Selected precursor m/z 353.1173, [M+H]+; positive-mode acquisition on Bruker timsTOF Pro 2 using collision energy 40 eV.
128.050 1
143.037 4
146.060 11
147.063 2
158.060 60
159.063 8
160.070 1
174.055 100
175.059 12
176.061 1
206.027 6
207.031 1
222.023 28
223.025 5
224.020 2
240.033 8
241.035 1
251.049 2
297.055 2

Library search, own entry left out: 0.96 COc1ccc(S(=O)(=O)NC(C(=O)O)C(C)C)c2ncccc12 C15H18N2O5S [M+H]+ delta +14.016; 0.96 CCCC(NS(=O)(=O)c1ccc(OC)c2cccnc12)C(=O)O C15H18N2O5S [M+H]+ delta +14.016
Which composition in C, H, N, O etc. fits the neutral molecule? C16H20N2O5S
Annotated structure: CCC(C)N(CC(=O)O)S(=O)(=O)c1ccc(OC)c2cccnc12
